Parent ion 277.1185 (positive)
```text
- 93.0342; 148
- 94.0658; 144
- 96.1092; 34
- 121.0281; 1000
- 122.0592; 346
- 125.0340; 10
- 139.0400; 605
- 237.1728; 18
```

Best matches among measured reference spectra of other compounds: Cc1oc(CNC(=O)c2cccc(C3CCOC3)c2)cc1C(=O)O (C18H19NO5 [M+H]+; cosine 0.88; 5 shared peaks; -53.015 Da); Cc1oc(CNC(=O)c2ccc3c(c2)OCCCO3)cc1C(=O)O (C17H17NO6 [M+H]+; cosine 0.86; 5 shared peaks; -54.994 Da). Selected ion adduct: [M+H]+. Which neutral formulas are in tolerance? C14H16N2O4 (+0.8 ppm), C14H22ClFS (-0.9 ppm), C9H19F3N2O2S (-2.6 ppm), C12H21FN2S2 (-6.5 ppm), C14H19ClF2O (+7.2 ppm); 24 CHNOPSFCl formulas within 10 ppm. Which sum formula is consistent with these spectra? C14H16N2O4. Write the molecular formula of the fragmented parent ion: C14H17N2O4+. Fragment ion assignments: 139.0400 C7H7O3+, 122.0592 C7H8NO+, 121.0281 C7H5O2+, 94.0658 C6H8N+, 93.0342 C6H5O+. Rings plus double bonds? 8. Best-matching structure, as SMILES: Cc1oc(CNC(=O)c2ccc(C)n2C)cc1C(=O)O. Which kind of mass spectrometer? Bruker timsTOF Pro 2. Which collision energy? 40 eV. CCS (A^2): 229.9.
